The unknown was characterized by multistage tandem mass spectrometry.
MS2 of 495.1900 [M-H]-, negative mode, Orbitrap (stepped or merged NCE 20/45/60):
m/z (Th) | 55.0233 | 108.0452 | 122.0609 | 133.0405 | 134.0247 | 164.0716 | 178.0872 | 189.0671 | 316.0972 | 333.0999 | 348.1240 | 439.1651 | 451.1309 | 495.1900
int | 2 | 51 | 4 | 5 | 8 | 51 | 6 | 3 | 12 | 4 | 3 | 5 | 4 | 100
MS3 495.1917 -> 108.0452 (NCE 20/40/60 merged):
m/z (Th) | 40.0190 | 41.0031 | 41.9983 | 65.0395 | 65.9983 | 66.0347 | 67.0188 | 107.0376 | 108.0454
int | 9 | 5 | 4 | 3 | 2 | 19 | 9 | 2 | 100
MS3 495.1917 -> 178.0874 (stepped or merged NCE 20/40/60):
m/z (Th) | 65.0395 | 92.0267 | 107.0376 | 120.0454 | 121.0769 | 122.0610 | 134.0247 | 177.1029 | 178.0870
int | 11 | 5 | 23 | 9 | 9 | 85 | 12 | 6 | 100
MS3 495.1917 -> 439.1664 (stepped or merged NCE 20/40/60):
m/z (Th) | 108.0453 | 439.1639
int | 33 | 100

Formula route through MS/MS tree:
C25H28ClN6O3- -(C19H22ClN5O2)-> C6H6NO-
C25H28ClN6O3- -(C3H4O)-> C22H24ClN6O2-
Formula	C25H29ClN6O3
Smiles	CCC(=O)Nc1cccc(Oc2nc(Nc3ccc(N4CCN(C)CC4)cc3OC)ncc2Cl)c1
